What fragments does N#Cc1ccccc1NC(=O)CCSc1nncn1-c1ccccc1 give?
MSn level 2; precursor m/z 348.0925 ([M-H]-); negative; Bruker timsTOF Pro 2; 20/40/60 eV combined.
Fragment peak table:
major [over 30%]: 176.0285 | moderate [5 to 30%]: 117.0455, 144.0566, 348.0929
CCS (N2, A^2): 181.2
